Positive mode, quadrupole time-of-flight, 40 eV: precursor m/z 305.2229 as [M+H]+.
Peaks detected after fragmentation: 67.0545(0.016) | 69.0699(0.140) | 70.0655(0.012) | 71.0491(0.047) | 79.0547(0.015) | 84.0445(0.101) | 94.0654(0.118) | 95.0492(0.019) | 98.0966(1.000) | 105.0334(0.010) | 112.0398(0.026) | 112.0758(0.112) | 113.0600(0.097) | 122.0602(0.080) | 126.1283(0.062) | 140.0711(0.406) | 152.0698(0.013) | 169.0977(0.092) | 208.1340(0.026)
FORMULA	C18H28N2O2
GROUPS	amide; lactam
SMILES	C=CCN(C(=O)C1CC(=O)N(C2CCCC2)C1)C1CCCC1
